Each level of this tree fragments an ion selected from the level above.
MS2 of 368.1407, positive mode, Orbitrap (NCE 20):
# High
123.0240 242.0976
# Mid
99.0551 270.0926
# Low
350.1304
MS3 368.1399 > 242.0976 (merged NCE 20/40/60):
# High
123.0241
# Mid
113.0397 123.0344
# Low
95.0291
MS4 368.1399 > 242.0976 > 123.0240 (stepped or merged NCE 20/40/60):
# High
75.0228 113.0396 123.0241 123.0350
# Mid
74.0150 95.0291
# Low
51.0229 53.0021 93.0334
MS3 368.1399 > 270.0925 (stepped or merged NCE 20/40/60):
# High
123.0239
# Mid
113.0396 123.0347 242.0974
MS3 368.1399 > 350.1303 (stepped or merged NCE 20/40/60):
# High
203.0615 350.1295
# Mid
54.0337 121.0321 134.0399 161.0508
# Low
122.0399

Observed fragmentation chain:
C20H19FN3O3+ -(C5H6N2O2)-> C15H13FNO+ -(C8H9N)-> C7H4FO+
C20H19FN3O3+ -(C4H6N2O)-> C16H13FNO2+
C20H19FN3O3+ -(H2O)-> C20H17FN3O2+
Question: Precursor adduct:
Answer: [M+H]+
Question: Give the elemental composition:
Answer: C20H18FN3O3
Question: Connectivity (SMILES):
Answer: Cc1cc(NC(=O)C(Cc2ccccc2)NC(=O)c2ccc(F)cc2)no1
